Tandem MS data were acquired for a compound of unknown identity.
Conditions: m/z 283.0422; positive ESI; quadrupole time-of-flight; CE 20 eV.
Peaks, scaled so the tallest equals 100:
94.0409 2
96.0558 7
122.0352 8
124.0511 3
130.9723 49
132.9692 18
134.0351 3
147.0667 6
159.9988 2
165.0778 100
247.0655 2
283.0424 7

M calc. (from [M+H]+): 283.0422 - 1.0073 = 282.0349 Da
51 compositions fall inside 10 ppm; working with C11H11ClN4OS (+2.5 ppm; RDBE 8).
Going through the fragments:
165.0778 C7H9N4O+, loss of C4H3ClS
147.0667 C7H7N4+, loss of C4H5ClOS
134.0351 C6H4N3O+, loss of C5H8ClNS
130.9723 C5H4ClS+, loss of C6H8N4O
122.0352 C5H4N3O+, loss of C6H8ClNS
96.0558 C4H6N3+, loss of C7H6ClNOS
Putative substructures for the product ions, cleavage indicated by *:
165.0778 *CN(C)C(=O)c1nccnc1N
134.0351 *c1nccnc1C(=O)N(*)C
130.9723 *Cc1ccc(Cl)s1
122.0352 *C(=O)c1nccnc1N
Solution: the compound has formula C11H11ClN4OS and SMILES CN(Cc1ccc(Cl)s1)C(=O)c1nccnc1N.
